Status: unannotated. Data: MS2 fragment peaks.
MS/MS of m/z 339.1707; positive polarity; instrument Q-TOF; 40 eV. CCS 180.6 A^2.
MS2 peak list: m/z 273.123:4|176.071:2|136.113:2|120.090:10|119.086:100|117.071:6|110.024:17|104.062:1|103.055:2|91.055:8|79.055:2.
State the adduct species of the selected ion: [M+H]+. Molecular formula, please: C20H22N2O3. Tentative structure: Cc1ccc(CCNC(=O)CN2C(=O)C3C4C=CC(C4)C3C2=O)cc1. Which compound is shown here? 2-{3,5-dioxo-4-azatricyclo[5.2.1.0,2,6]dec-8-en-4-yl}-N-[2-(4-methylphenyl)ethyl]acetamide.
